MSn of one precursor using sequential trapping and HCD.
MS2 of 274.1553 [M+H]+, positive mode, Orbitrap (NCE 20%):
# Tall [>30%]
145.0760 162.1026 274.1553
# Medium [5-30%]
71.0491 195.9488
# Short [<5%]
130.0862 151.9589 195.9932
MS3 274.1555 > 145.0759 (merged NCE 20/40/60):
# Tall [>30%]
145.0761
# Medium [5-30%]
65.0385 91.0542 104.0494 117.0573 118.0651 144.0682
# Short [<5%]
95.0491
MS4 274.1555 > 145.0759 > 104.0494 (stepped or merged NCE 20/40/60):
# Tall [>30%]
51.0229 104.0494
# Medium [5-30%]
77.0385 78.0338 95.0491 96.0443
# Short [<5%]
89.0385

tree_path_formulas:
C15H20N3O2+ -(C6H11NO2)-> C9H9N2+ -(C2H3N)-> C7H6N+
Molecular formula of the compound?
C15H19N3O2
Give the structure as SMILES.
O=C(CC1CCCO1)NCCc1c[nH]c2ncccc12
